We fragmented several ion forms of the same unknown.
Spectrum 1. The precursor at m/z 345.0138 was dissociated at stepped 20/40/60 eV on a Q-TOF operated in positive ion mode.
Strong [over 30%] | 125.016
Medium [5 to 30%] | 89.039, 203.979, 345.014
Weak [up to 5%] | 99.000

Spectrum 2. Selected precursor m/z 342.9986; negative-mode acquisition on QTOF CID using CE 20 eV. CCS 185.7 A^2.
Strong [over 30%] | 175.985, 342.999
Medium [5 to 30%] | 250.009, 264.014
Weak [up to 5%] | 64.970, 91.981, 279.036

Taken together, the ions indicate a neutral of 344.0065 from 345.0138 as [M+H]+, 344.0059 from 342.9986 as [M-H]-.
Give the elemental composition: C13H13ClN2O3S2
Q: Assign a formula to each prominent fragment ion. from the [M+H]+ precursor, 203.979 C6H6NO3S2+, 125.016 C7H6Cl+, 89.039 C7H5+
Any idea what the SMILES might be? CNS(=O)(=O)c1csc(C(=O)NCc2cccc(Cl)c2)c1
